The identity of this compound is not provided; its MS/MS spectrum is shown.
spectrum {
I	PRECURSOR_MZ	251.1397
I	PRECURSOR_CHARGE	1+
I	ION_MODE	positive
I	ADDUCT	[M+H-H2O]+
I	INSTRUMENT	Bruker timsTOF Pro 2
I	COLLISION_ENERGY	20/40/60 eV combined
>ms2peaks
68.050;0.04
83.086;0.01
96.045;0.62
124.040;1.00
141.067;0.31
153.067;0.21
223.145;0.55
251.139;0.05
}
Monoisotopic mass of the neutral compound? 268.1423. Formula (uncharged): C13H20N2O4. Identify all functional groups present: carboxylic acid, amide. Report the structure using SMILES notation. C(=O)(NCC(CC)(CC)C(=O)O)c1oc(C)nc1C.
